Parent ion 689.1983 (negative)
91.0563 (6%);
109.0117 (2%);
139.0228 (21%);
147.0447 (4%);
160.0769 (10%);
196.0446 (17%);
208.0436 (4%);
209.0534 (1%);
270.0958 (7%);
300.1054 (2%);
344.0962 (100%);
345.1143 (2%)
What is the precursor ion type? [2M-H]-
Neutral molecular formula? C18H19NO4S
The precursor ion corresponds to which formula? C36H37N2O8S2-
Give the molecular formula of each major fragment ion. 344.0962 C18H18NO4S-; 270.0958 C16H16NOS-; 208.0436 C10H10NO2S-; 196.0446 C9H10NO2S-; 160.0769 C10H10NO-; 147.0447 C9H7O2-; 139.0228 C7H7OS-; 91.0563 C7H7-
Connectivity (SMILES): CN(C(=O)c1cc2c(s1)CCOC2)C(Cc1ccccc1)C(=O)O
What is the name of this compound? 2-(N-methyl-1-{4H,6H,7H-thieno[3,2-c]pyran-2-yl}formamido)-3-phenylpropanoic acid
Which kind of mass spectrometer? Bruker timsTOF Pro 2
Collision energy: 20/40/60 eV combined
CCS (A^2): 246.2
